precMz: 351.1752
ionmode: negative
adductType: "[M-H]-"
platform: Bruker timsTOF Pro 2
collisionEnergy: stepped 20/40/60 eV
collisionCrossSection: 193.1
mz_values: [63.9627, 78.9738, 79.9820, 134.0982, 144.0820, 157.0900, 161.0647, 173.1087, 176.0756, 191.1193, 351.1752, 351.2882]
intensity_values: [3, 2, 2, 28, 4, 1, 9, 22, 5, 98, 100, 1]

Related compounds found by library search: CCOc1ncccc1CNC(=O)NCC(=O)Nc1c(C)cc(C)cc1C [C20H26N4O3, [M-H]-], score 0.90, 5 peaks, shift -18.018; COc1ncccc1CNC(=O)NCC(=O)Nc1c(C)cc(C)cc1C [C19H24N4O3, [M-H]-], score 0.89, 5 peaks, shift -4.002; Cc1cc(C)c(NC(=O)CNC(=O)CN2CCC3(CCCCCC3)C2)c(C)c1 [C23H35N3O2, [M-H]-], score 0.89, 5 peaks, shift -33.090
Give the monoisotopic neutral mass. 352.1821
From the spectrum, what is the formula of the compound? C18H28N2O3S
Identify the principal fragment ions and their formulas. 191.1193 C11H15N2O-; 176.0756 C7H14NO2S-; 173.1087 C11H13N2-; 161.0647 C7H13O2S-; 144.0820 C10H10N-; 134.0982 C9H12N-; 63.9627 O2S-
SMILES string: Cc1cc(C)c(NC(=O)CNS(=O)(=O)CC2CCCCC2)c(C)c1
Q: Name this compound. 2-(cyclohexylmethanesulfonamido)-N-(2,4,6-trimethylphenyl)acetamide
